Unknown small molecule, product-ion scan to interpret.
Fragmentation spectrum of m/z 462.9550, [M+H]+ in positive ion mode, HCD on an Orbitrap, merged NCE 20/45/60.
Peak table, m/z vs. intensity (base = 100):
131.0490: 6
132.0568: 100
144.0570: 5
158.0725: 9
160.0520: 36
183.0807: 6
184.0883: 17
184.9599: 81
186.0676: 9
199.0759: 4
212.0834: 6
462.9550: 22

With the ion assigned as [M+H]+, the free molecule has mass 462.9550 - 1.0073 = 461.9477.
Allowing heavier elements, C20H16Br2O3 fits at +2.4 ppm (RDBE 12).
Proposed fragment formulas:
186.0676 C12H10O2+, loss of C8H7Br2O
184.0883 C13H12O+, loss of C7H5Br2O2
160.0520 C10H8O2+, loss of C10H9Br2O
158.0725 C11H10O+, loss of C9H7Br2O2
132.0568 C9H8O+, loss of C11H9Br2O2
The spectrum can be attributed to Histone Acetyltransferase Inhibitor II, C20H16Br2O3, O=C1C(=Cc2ccc(O)c(Br)c2)CCCC1=Cc1ccc(O)c(Br)c1.
